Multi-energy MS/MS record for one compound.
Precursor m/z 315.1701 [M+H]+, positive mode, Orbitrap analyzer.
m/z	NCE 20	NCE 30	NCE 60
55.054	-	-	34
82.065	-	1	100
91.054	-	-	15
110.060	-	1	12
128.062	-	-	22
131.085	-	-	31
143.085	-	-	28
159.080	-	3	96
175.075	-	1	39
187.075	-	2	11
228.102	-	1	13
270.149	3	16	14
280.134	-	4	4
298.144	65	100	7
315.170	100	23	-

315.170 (C18H23N2O3+) dominates at low energy and 82.065 (C5H8N+) at high energy.
{"fragments": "298.144 C18H20NO3+; 270.149 C17H20NO2+; 228.102 C14H14NO2+; 187.075 C12H11O2+; 175.075 C11H11O2+; 159.080 C11H11O+; 143.085 C11H11+; 131.085 C10H11+", "formula": "C18H22N2O3", "smiles": "Cc1ccc2c(CN3CCC(C(N)=O)CC3)cc(=O)oc2c1C"}
